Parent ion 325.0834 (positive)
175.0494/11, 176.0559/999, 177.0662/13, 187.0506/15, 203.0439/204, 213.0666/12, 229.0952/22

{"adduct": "[M+H]+", "neutral_mass": "324.0755", "candidate_formulas": "C12H15F3N2O3S (+1.8 ppm), C10H17F5N2S2 (+2.4 ppm), C13H8F4N6 (+4.5 ppm), C11H21N2O3PS2 (+9.3 ppm); 86 CHNOPSFCl formulas within 10 ppm", "formula": "C12H15F3N2O3S", "rdbe": "5", "smiles": "CC(C)C(=O)Nc1cc(C(F)(F)F)ccc1NS(C)(=O)=O", "instrument": "Bruker timsTOF Pro 2", "collision_energy": "40 eV", "ccs": "168.0"}
